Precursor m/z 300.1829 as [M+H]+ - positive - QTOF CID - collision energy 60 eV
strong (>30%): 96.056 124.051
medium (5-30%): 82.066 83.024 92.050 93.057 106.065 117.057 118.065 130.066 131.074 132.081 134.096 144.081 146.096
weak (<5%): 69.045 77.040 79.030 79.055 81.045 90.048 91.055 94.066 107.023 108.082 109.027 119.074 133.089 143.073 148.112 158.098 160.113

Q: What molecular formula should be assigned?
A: C16H21N5O
Q: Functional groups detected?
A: urea, pyridine, piperidine, pyrazole
Q: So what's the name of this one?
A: N-(1-methyl-1H-pyrazol-5-yl)-4-[(pyridin-3-yl)methyl]piperidine-1-carboxamide
Q: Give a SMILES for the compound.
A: Cn1nccc1NC(=O)N1CCC(Cc2cccnc2)CC1
